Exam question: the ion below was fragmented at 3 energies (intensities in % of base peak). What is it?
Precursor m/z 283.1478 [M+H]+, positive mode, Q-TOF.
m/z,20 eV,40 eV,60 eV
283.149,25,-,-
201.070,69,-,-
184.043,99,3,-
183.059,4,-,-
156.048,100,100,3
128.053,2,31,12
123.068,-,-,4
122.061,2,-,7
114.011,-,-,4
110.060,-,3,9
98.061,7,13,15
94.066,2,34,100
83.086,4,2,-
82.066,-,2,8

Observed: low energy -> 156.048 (C7H10NOS+) base peak; high energy -> 94.066 (C6H8N+) base peak.
Assign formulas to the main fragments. 201.070 C8H13N2O2S+, 184.043 C8H10NO2S+, 156.048 C7H10NOS+, 128.053 C6H10NS+, 98.061 C5H8NO+, 94.066 C6H8N+. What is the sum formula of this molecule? C14H22N2O2S. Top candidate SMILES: CCC1(NC(=O)C2CSC3(C)CCC(=O)N23)CCC1.
